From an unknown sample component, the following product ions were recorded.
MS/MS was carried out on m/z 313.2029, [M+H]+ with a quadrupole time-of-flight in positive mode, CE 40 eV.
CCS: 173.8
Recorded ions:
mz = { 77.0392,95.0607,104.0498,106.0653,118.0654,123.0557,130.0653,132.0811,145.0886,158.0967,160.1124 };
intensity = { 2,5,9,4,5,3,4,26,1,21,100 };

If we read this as [M+H]+, the neutral should be 313.2029 - 1.0073 = 312.1956 Da.
formula_candidates=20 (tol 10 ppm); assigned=C18H24N4O; error=+2.0 ppm; rdbe=9
Going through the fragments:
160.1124 C11H14N+, loss of C7H11N3O
158.0967 C11H12N+, loss of C7H13N3O
132.0811 C9H10N+, loss of C9H15N3O
130.0653 C9H8N+, loss of C9H17N3O
123.0557 C6H7N2O+, loss of C12H18N2
118.0654 C8H8N+, loss of C10H17N3O
106.0653 C7H8N+, loss of C11H17N3O
104.0498 C7H6N+, loss of C11H19N3O
95.0607 C5H7N2+, loss of C13H18N2O
Fragment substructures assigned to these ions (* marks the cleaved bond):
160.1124 *C1CCCN(c2ccccc2)C1
158.0967 *C1CCCN(c2ccccc2)C1
123.0557 *C(=O)Cc1ccn(C)n1
95.0607 *Cc1ccn(C)n1
Identified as N-methyl-2-(1-methyl-1H-pyrazol-3-yl)-N-(1-phenylpiperidin-3-yl)acetamide (C18H24N4O); SMILES: CN(C(=O)Cc1ccn(C)n1)C1CCCN(c2ccccc2)C1
Isomers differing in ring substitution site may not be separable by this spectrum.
